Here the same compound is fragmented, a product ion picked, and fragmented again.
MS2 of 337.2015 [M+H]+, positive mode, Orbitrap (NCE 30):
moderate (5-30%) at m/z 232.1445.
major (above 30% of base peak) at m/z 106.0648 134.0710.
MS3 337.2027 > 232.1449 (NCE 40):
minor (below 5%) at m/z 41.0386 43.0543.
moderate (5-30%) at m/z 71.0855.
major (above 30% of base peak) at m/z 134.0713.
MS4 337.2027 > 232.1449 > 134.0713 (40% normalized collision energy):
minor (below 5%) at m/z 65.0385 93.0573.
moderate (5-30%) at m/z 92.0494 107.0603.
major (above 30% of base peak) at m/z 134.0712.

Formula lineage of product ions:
C20H25N4O+ -(C7H7N)-> C13H18N3O+ -(C6H10O)-> C7H8N3+
1. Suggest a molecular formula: C20H24N4O
2. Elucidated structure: CCC(CC)C(=O)Nc1nc2ccccc2n1CCc1ccccn1
